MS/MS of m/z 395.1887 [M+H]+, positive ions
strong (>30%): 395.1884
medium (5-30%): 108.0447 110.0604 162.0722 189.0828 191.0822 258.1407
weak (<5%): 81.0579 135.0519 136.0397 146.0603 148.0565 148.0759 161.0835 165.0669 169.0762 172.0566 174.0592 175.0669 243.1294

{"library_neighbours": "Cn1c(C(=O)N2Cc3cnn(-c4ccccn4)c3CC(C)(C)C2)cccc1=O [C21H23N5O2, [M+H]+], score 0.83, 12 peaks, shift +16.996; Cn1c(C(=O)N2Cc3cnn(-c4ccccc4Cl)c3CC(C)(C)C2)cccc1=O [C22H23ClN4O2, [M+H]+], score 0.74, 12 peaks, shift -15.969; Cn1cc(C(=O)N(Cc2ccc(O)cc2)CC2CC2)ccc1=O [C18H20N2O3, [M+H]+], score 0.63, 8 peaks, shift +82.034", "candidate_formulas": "C14H25ClF2N8O (+1.6 ppm), C13H25F2N8O2P (+2.1 ppm), C22H23FN4O2 (+2.3 ppm), C14H30ClF3N4OS (+8.4 ppm); 97 CHNOPSFCl formulas within 10 ppm", "formula": "C22H23FN4O2", "precursor_ion": "C22H24FN4O2+", "rdbe": "13", "smiles": "C1(C)(C)Cc2c(cnn2-c2ccc(F)cc2)CN(C(=O)c2cccc(=O)n2C)C1", "instrument": "Bruker timsTOF Pro 2", "collision_energy": "stepped 20/40/60 eV", "ccs": "197.5"}
